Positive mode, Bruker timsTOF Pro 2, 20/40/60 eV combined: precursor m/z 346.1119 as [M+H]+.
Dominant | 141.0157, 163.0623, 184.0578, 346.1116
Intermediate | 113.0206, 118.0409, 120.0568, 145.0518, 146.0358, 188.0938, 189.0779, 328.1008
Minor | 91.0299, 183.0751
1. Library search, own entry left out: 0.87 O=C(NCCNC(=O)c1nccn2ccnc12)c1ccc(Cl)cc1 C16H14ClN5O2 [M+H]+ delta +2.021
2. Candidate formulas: C10H21ClFN5O3S (+2.5 ppm), C16H13F2N5O2 (+2.6 ppm), C12H18F3NO7 (+3.1 ppm), C15H21ClFN3OS (-9.2 ppm); 73 CHNOPSFCl formulas within 10 ppm
3. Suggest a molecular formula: C16H13F2N5O2
4. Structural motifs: amide, benzene ring, imidazole, aryl fluoride
5. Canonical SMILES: O=C(NCCNC(=O)c1nccn2ccnc12)c1ccc(F)cc1F
